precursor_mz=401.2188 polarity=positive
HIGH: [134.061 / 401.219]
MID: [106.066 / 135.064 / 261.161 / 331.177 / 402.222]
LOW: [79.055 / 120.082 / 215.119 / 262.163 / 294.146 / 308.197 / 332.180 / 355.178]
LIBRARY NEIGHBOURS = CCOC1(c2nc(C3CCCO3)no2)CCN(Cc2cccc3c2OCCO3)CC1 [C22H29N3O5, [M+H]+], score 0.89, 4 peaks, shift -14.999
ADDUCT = [M+H]+
FORMULA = C21H28N4O4
PRECURSOR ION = C21H29N4O4+
SMILES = C1CCOC1c1noc(C2(OCC)CCN(C(=O)c3cccn3C3CC3)CC2)n1
INSTRUMENT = Bruker timsTOF Pro 2
COLLISION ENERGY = 20 eV
CCS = 188.3
